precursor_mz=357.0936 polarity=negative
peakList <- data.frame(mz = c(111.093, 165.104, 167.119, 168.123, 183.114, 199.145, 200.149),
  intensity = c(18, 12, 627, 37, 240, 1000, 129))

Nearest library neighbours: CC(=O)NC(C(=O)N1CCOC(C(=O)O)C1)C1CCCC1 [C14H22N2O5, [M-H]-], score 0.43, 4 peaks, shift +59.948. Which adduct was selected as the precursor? [M-H]-. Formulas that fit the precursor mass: C12H20F2N2O6S (-0.4 ppm), C12H23FN2O5S2 (-6.6 ppm), C13H18F4N2O3S (+9.6 ppm); 115 CHNOPSFCl formulas within 10 ppm. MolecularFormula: C12H20F2N2O6S. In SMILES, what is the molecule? COC(C)(C(=O)O)C(=O)NCC1CCN(S(=O)(=O)C(F)F)CC1. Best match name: 2-{[(1-difluoromethanesulfonylpiperidin-4-yl)methyl]carbamoyl}-2-methoxy-2-methylacetic acid. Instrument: Bruker timsTOF Pro 2. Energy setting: 40 eV. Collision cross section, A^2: 171.6.
